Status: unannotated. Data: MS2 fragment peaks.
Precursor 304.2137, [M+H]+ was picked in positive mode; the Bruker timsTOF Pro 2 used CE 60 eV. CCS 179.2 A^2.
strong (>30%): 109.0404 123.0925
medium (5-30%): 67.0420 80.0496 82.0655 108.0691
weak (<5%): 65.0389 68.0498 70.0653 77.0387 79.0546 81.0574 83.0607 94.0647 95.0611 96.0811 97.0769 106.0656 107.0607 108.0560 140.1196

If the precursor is [M+H]+, then M = 304.2137 - 1.0073 = 303.2064 Da.
Entry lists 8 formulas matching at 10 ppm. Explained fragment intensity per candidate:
C16H25N5O +1.7 ppm, 100%
C13H26FN5O2 -2.1 ppm, 75%
C14H30N3O2P -3.8 ppm, 75%
C15H30ClN3O -4.3 ppm, 17%
C13H29N5OS -9.4 ppm, 75%
Best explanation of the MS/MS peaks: C16H25N5O (+1.7 ppm, RDBE 7).
Assigned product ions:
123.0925 C7H11N2+, loss of C9H15N3O
109.0404 C5H5N2O+, loss of C11H21N3
108.0691 C6H8N2+, loss of C10H18N3O
97.0769 C5H9N2+, loss of C11H17N3O
95.0611 C5H7N2+, loss of C11H19N3O
80.0496 C5H6N+, loss of C11H20N4O
Fragmentation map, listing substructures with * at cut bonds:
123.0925 *CCc1c(C)n[nH]c1C
109.0404 *C(=O)c1cc(C)n(*)n1
108.0691 *Cc1c(C)n[nH]c1C
97.0769 *c1c(C)n[nH]c1C
Everything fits Cc1n[nH]c(C)c1CCNC(=O)c1cc(C)n(C(C)(C)C)n1, a C16H25N5O molecule.
